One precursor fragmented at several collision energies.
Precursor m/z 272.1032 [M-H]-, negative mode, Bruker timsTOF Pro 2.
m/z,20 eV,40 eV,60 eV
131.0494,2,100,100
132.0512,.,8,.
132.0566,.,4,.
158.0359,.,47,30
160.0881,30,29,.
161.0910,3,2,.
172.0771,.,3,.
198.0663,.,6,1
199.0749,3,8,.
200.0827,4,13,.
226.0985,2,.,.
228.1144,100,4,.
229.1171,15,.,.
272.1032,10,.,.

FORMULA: C14H15N3O3
SMILES: CCn1cc2ccc(NC(=O)C3(C(=O)O)CC3)cc2n1
